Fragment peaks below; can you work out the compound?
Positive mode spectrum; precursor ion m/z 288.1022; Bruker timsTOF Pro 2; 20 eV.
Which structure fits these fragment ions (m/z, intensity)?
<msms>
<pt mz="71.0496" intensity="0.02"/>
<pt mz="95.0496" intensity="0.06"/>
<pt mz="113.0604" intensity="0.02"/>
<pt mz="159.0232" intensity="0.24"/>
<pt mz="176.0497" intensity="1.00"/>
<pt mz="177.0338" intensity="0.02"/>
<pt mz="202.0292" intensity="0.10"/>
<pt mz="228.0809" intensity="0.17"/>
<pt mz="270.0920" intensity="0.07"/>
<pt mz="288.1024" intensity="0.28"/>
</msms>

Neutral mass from [M+H]+: 288.1022 - 1.0073 = 287.0949 Da.
Entry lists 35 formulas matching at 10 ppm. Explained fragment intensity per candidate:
C19H13NO2 +1.0 ppm, 100%
C11H14F5NO2 +1.6 ppm, 100%
C9H11F2N7O2 +2.4 ppm, 100%
C11H17N3O4S +3.3 ppm, 100%
The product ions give C11H17N3O4S and C19H13NO2 the same support; formula: C11H17N3O4S (+3.3 ppm, RDBE 5).
Going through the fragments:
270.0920 C11H16N3O3S+, loss of water (H2O)
228.0809 C9H14N3O2S+, loss of acetic acid (C2H4O2)
202.0292 C6H8N3O3S+, loss of C5H10O
176.0497 C5H10N3O2S+, loss of C6H8O2
159.0232 C5H7N2O2S+, loss of C6H11NO2
Structure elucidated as Cc1nc(S(=O)(=O)NC2(CC(=O)O)CCC2)cn1C; its formula is C11H17N3O4S.
